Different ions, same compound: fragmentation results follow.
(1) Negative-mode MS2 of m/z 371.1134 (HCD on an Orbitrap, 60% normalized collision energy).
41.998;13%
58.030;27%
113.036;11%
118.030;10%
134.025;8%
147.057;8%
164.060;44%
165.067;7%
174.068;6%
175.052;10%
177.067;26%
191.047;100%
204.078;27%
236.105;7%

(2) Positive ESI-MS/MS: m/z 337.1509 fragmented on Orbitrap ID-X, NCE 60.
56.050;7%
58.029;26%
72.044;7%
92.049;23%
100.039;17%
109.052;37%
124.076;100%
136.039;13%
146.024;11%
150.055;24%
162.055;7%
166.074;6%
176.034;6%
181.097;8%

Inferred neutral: 336.1440 from 371.1134 as [M+Cl]-; 336.1436 from 337.1509 as [M+H]+
{"formula": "C15H20N4O5", "fragments": "from the [M+Cl]- precursor, 204.078 C10H10N3O2-; 191.047 C9H7N2O3-; 177.067 C9H9N2O2-; 58.030 C2H4NO-; 41.998 CNO-", "smiles": "C(=O)(CNC(=O)CNC(C)=O)Nc1cc(C(=O)NC)ccc1OC"}
